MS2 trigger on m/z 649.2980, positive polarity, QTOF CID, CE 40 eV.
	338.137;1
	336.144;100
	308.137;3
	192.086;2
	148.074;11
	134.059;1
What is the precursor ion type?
[2M+Na]+
Mass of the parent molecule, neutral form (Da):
313.1539
What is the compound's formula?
C16H19N5O2
Determine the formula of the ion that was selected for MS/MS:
C32H38N10NaO4+
Can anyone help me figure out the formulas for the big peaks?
336.144 C16H19N5NaO2+, 148.074 C7H11NNaO+
What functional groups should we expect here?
amide; benzene ring
Write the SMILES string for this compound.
NC(=O)C1(NC(=O)Cn2cc(-c3ccccc3)nn2)CCCC1
Identify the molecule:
1-[2-(4-phenyl-1H-1,2,3-triazol-1-yl)acetamido]cyclopentane-1-carboxamide
